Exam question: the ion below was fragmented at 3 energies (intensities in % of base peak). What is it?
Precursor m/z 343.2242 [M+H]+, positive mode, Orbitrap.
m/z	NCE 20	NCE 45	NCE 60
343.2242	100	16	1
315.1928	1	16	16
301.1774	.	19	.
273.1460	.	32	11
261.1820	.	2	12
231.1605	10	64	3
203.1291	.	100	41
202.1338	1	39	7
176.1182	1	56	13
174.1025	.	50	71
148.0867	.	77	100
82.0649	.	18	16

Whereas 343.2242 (C18H27N6O+) is the most intense fragment under gentle conditions, 148.0867 (C8H10N3+) prevails under harsh ones.
Main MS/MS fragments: 315.1928 C16H23N6O+; 301.1774 C15H21N6O+; 273.1460 C13H17N6O+; 261.1820 C13H21N6+; 231.1605 C13H19N4+; 203.1291 C11H15N4+; 202.1338 C12H16N3+; 176.1182 C10H14N3+
Formula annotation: C18H26N6O
Structure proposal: CC(C)c1noc(CN2CCN(c3cc(C4CCC4)ncn3)CC2)n1
